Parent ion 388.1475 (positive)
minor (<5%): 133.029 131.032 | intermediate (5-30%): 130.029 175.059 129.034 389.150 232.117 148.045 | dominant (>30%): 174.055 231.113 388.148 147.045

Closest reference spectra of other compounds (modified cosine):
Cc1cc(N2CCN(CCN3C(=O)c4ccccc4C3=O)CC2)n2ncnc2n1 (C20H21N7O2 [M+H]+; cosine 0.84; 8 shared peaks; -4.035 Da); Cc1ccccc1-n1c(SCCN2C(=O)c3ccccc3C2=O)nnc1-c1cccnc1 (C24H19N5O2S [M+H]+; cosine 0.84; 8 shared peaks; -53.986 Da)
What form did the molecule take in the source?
[M+H]+
Neutral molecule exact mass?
387.1394
Candidate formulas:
C20H19F2N3O3 (+2.0 ppm), C15H25F4N3S2 (-6.1 ppm), C18H19ClFN7 (+7.2 ppm), C10H23F2N9OS2 (-8.5 ppm); 108 CHNOPSFCl formulas within 10 ppm
Give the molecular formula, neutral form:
C20H19F2N3O3
What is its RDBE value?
12
Which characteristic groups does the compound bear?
amide, imide, tertiary amine, benzene ring, aryl fluoride
Top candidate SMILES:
CCN(CCN1C(=O)c2ccccc2C1=O)CC(=O)Nc1c(F)cccc1F
MS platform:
Bruker timsTOF Pro 2
CE:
stepped 20/40/60 eV
CCS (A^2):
187.6
